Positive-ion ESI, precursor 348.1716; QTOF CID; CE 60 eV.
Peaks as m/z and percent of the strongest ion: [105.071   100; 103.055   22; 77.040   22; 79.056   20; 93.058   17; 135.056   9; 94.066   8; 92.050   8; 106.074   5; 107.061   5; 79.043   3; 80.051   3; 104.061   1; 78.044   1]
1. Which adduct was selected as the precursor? [M+H]+
2. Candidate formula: C21H21N3O2
3. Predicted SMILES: Cc1ccccc1CN(Cc1cccnc1)C(=O)c1cc(C2CC2)on1
